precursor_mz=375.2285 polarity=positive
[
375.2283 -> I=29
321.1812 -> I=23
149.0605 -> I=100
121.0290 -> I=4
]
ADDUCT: [M+H]+
FORMULA: C21H30N2O4
FRAGMENTS: 321.1812 C17H25N2O4+; 149.0605 C9H9O2+; 121.0290 C7H5O2+
GROUPS: amide; benzene ring; piperidine
SMILES: CCOc1ccc(C(=O)N2CCC(NC(=O)C(C)OCC3CC3)CC2)cc1
NAME: 2-(cyclopropylmethoxy)-N-[1-(4-ethoxybenzoyl)piperidin-4-yl]propanamide
INSTRUMENT: Bruker timsTOF Pro 2
COLLISION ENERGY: 20 eV
CCS: 202.2
